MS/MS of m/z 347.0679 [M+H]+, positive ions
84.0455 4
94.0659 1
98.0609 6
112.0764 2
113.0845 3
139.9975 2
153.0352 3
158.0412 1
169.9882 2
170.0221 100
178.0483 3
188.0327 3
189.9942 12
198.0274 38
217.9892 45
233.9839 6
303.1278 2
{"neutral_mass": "346.0599", "formula": "C14H13F3N2O3S", "groups": "amide, sulfone, nitrile, benzene ring, trifluoromethyl", "smiles": "CC(C(=O)NC1CC1)S(=O)(=O)c1ccc(C#N)c(C(F)(F)F)c1", "instrument": "Bruker timsTOF Pro 2", "collision_energy": "40 eV", "ccs": "176.5"}
